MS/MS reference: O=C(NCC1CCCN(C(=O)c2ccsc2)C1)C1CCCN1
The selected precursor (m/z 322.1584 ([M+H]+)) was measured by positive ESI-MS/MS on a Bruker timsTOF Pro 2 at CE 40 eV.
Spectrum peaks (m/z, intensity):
[70.0657, 45], [98.0969, 2], [110.9902, 100], [125.1077, 4], [154.0327, 3], [180.0482, 2], [208.0793, 52], [225.1058, 21]
